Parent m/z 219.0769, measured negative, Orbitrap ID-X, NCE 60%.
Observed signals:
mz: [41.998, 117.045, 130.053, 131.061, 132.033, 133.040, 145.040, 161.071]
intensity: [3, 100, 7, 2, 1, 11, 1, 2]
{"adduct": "[M-H]-", "formula": "C11H12N2O3", "precursor_ion": "C11H11N2O3-", "groups": "carboxylic acid; benzene ring; imidazole", "smiles": "CCn1c(=O)n(CC(=O)O)c2ccccc21"}
